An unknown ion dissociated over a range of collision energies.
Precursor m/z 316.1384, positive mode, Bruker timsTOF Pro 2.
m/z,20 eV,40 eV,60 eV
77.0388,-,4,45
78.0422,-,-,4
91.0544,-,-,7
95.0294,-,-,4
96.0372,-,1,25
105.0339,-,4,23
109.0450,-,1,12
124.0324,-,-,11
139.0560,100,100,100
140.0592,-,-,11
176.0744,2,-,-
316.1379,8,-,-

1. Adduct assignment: [M+H]+
2. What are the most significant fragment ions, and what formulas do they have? 139.0560 C8H8FO+; 124.0324 C7H5FO+; 109.0450 C7H6F+; 105.0339 C7H5O+; 96.0372 C6H5F+; 77.0388 C6H5+
3. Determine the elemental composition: C15H22FNO3S
4. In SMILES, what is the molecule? COc1ccc(CN(C)C2CCCC2S(C)(=O)=O)cc1F
